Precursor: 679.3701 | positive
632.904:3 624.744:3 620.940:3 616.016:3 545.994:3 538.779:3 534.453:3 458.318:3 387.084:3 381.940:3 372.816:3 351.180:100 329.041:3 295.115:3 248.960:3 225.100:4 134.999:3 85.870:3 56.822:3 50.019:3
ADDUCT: [2M+Na]+
FORMULA: C18H24N4O2
PRECURSOR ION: C36H48N8NaO4+
RDBE: 9
SMILES: CC(Nc1cccc(N2CCCC2=O)c1)c1nc(C(C)(C)C)no1
INSTRUMENT: Bruker timsTOF Pro 2
COLLISION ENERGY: 20/40/60 eV combined
CCS: 253.2
